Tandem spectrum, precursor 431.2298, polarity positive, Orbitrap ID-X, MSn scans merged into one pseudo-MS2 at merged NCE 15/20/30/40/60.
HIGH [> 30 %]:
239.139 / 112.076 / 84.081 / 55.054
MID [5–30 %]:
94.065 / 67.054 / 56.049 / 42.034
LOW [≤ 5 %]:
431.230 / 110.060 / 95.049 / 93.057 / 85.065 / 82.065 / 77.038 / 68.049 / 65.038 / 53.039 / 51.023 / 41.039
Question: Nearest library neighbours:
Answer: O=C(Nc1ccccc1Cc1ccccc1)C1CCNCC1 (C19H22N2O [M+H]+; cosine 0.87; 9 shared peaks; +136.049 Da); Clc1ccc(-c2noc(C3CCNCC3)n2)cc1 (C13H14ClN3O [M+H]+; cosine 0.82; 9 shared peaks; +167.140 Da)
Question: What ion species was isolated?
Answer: [M+H]+
Question: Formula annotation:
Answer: C22H30N4O5
Question: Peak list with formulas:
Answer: 112.076 C6H10NO+; 84.081 C5H10N+; 55.054 C4H7+
Question: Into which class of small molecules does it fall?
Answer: Organoheterocyclic compounds > Azoles > Oxadiazoles
Question: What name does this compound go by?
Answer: 1-[3-(4-ETHOXY-3-METHOXYPHENYL)-1,2,4-OXADIAZOL-5-YL]-N-[(OXOLAN-2-YL)METHYL]PIPERIDINE-4-CARBOXAMIDE
Question: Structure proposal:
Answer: CCOc1ccc(-c2noc(N3CCC(C(=O)NCC4CCCO4)CC3)n2)cc1OC
